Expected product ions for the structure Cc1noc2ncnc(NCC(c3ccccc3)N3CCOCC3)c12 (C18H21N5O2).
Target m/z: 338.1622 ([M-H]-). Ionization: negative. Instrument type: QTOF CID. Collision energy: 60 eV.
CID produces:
      m/e         I     label
 106.0421       133   C5H4N3-
 149.0461        75  C6H5N4O-
 161.0456      1000  C7H5N4O-
Ion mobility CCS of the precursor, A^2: 190.3
